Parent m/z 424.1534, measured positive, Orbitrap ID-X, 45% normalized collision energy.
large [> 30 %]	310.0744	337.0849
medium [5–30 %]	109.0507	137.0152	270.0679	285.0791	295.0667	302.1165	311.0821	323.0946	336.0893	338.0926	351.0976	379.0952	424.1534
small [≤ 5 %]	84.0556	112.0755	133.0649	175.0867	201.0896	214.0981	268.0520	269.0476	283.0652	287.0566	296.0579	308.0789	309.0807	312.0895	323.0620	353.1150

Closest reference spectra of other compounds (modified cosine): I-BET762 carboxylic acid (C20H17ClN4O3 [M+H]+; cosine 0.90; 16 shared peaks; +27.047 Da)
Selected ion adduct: [M+H]+
Monoisotopic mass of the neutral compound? 423.1462
Which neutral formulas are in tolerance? C22H22ClN5O2 (-0.2 ppm), C18H31FNO3PS2 (-1.4 ppm), C18H20F3N7S (+1.9 ppm), C12H28ClFN5O6P (+2.7 ppm), C13H30ClN3O8S (+4.5 ppm); 90 CHNOPSFCl formulas within 5 ppm
What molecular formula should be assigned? C22H22ClN5O2
Can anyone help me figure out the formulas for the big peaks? 379.0952 C20H16ClN4O2+; 337.0849 C18H14ClN4O+; 310.0744 C17H13ClN3O+; 285.0791 C16H14ClN2O+; 270.0679 C16H13ClNO+
Structural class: Benzodiazepines / 1,4-benzodiazepines
Assigned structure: CCNC(=O)CC1N=C(c2ccc(Cl)cc2)c2cc(OC)ccc2-n2c(C)nnc21
